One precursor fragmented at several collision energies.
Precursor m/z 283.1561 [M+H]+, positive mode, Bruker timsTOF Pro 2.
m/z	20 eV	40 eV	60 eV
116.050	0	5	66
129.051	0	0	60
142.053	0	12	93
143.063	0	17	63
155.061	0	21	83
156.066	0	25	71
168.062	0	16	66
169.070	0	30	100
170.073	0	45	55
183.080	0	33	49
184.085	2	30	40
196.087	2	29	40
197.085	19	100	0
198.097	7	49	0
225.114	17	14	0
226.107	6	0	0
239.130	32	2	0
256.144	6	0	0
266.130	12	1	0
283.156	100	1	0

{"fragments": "266.130 C16H16N3O+; 239.130 C14H15N4+; 225.114 C13H13N4+; 197.085 C11H9N4+; 196.087 C12H10N3+; 170.073 C10H8N3+; 155.061 C10H7N2+; 143.063 C9H7N2+", "formula": "C16H18N4O", "smiles": "CC1CN(c2cccc(-n3cccn3)c2C#N)CCCO1", "name": "2-(2-methyl-1,4-oxazepan-4-yl)-6-(1H-pyrazol-1-yl)benzonitrile"}
